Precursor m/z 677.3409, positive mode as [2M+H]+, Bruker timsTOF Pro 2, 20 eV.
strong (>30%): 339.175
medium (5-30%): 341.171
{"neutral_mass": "338.1664", "formula": "C17H26N2O3S"}
